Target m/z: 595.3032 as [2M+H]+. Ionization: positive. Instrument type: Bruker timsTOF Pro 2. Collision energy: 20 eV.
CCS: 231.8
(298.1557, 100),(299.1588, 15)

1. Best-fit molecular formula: C17H19N3O2
2. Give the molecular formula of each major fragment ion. 298.1557 C17H20N3O2+
